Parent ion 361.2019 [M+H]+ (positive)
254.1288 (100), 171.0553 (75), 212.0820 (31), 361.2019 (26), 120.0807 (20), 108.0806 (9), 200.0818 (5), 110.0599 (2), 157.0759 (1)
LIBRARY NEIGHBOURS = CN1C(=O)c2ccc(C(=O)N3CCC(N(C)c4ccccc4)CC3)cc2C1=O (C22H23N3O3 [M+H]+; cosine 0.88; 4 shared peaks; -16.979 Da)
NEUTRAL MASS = 360.1950
CANDIDATE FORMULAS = C14H25F5N4O (-0.6 ppm), C22H24N4O (-1.1 ppm), C13H30ClFN4O4 (+1.8 ppm), C9H23F3N10O2 (-3.1 ppm), C15H21FN10 (+3.2 ppm); 24 CHNOPSFCl formulas within 5 ppm
FORMULA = C22H24N4O
FRAGMENTS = 254.1288 C15H16N3O+, 212.0820 C12H10N3O+, 171.0553 C10H7N2O+
SMILES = CN(c1ccccc1)C1CCN(C(=O)c2ccnn2-c2ccccc2)CC1
INSTRUMENT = Orbitrap ID-X
COLLISION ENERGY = NCE 20%
